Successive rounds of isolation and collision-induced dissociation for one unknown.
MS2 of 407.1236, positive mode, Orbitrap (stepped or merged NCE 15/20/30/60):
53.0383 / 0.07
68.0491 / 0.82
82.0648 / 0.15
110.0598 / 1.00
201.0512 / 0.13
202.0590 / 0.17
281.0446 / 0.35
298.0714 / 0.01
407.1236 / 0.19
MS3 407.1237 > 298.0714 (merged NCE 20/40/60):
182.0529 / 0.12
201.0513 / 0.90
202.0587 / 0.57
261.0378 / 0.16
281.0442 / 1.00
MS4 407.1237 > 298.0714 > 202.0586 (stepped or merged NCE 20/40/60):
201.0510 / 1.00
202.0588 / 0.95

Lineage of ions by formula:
C20H21F2N2O3S+ -(C6H7NO)-> C14H14F2NO2S+ -(CH6NO2S)-> C13H8F2+
Give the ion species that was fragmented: [M+H]+
Formula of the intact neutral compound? C20H20F2N2O3S
SMILES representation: Cc1noc(C)c1CNC(c1cccc(S(C)(=O)=O)c1)c1cc(F)ccc1F
